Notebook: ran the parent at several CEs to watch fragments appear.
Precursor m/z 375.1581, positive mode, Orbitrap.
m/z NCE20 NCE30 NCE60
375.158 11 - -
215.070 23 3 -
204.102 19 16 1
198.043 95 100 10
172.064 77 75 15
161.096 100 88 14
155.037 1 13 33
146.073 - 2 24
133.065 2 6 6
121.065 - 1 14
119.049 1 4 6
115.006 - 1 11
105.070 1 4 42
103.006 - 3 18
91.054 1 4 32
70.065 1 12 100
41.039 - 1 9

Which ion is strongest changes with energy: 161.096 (C11H13O+) at the low end, 70.065 (C4H8N+) at the high end.
How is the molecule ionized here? [M+H]+
Which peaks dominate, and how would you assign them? 215.070 C8H12ClN4O+; 204.102 C12H14NO2+; 198.043 C8H9ClN3O+; 172.064 C7H11ClN3+; 161.096 C11H13O+; 155.037 C7H8ClN2+; 121.065 C8H9O+; 115.006 C4H4ClN2+
Top-ranked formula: C19H23ClN4O2
Canonical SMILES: COc1ccccc1C1(CNC(=O)N2CCC(n3cc(Cl)cn3)C2)CC1
